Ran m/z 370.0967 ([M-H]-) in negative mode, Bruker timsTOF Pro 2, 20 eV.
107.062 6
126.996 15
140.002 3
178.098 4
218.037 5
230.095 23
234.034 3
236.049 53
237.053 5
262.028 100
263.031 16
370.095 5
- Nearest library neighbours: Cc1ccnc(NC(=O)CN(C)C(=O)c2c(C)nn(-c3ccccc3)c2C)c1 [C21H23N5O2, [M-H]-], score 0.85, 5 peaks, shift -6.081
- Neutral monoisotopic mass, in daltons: 371.1037
- Formulas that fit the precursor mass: C19H18ClN3O3 (+0.8 ppm), C13H22FNO8S (-2.8 ppm), C16H25Cl2F2NS (-3.5 ppm); 113 CHNOPSFCl formulas within 10 ppm
- Give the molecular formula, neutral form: C19H18ClN3O3
- What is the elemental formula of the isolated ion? C19H17ClN3O3-
- Major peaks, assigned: 262.028 C13H9ClNO3-; 236.049 C12H11ClNO2-; 218.037 C12H9ClNO-; 126.996 C6H4ClO-; 107.062 C6H7N2-
- What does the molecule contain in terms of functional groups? amide, benzene ring, pyridine, aryl chloride
- Candidate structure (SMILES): Cc1ccnc(NC(=O)CN(C)C(=O)C2=Cc3cc(Cl)ccc3OC2)c1
